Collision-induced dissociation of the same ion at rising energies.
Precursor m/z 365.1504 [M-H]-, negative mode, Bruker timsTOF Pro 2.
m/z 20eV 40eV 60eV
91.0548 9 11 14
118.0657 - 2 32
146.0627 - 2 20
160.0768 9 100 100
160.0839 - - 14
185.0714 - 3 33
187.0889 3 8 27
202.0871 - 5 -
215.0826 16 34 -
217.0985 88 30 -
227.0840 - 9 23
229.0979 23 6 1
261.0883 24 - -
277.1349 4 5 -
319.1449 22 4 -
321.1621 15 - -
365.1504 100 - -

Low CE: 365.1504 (C21H21N2O4-) most intense. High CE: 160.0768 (C10H10NO-) most intense.
{"fragments": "321.1621 C20H21N2O2-; 319.1449 C20H19N2O2-; 261.0883 C13H13N2O4-; 229.0979 C13H13N2O2-; 227.0840 C13H11N2O2-; 217.0985 C12H13N2O2-; 215.0826 C12H11N2O2-; 187.0889 C11H11N2O-", "formula": "C21H22N2O4", "smiles": "CC(=O)N1CCc2cc(C(=O)N(CCc3ccccc3)CC(=O)O)ccc21"}
